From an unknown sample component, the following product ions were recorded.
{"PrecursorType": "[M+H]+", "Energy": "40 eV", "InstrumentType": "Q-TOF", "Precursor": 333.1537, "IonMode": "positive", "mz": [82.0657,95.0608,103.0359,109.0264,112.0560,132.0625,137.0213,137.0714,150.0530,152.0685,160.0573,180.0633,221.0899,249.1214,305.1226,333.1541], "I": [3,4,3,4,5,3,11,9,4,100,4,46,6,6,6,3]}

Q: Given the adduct [M+H]+, what is the neutral mass? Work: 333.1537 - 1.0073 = 332.1464 Da.
Considering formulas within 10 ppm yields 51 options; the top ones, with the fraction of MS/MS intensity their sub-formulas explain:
C14H19F3N4O2 +1.2 ppm, 100%
C12H16N10O2 +2.0 ppm, 98%
C17H18F2N4O +4.7 ppm, 100%
C14H22F2N4OS -5.5 ppm, 94%
C16H20N4O4 -6.1 ppm, 98%
Coverage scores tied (C14H19F3N4O2, C17H18F2N4O); formula set to C14H19F3N4O2 (+1.2 ppm, RDBE 6).
Explained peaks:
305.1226 C12H16F3N4O2+, loss of ethylene (C2H4)
249.1214 C11H16F3N2O+, loss of C3H4N2O
221.0899 C9H12F3N2O+, loss of C5H8N2O
180.0633 C7H9F3NO+, loss of C7H11N3O
152.0685 C6H9F3N+, loss of C8H11N3O2
137.0714 C7H9N2O+, loss of C7H11F3N2O
137.0213 C5H4F3O+, loss of C9H16N4O
Fragment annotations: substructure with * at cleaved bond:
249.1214 *C1(NC(=O)C2CN(C)CC2C(F)(F)F)CCC1
180.0633 *C(=O)C1CN(C)CC1C(F)(F)F
152.0685 *C1CN(C)CC1C(F)(F)F
137.0714 *C1(c2noc(C)n2)CCC1
Formula C14H19F3N4O2 - structure Cc1nc(C2(NC(=O)C3CN(C)CC3C(F)(F)F)CCC2)no1.
